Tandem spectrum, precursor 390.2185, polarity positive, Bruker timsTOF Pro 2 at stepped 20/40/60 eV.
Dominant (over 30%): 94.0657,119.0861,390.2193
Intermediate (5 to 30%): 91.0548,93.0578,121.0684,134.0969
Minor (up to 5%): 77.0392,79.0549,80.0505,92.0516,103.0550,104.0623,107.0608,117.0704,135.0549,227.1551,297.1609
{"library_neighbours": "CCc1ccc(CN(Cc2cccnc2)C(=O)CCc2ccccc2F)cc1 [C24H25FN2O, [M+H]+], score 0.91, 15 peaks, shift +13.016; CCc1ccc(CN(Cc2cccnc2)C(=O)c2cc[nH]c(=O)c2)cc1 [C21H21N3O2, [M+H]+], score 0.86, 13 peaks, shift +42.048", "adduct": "[M+H]+", "candidate_formulas": "C19H30F3N3S (-0.1 ppm), C24H27N3O2 (+2.3 ppm), C14H28FN9OS (-2.4 ppm), C12H31N5O9 (-2.5 ppm), C14H33FN3O6P (+5.5 ppm); 62 CHNOPSFCl formulas within 10 ppm", "formula": "C24H27N3O2", "fragments": "134.0969 C9H12N+; 119.0861 C9H11+; 94.0657 C6H8N+", "smiles": "CCc1ccc(CN(Cc2cccnc2)C(=O)NCc2cccc(OC)c2)cc1"}
